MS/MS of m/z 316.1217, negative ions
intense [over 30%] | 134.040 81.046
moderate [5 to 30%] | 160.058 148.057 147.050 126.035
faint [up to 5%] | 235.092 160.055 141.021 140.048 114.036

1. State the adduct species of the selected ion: [M-H]-
2. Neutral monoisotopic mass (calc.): 317.1288
3. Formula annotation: C15H16FN5O2
4. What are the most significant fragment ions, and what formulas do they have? 160.058 C10H7FN-, 148.057 C9H7FN-, 147.050 C9H6FN-
5. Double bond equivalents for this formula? 10
6. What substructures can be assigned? carboxylic acid, aniline nitrogen, benzene ring, aryl fluoride
7. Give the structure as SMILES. O=C(O)C1Cc2cc(F)ccc2N(Cc2nnnn2C2CC2)C1
8. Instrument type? Bruker timsTOF Pro 2
9. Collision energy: 60 eV
10. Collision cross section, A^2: 167.5
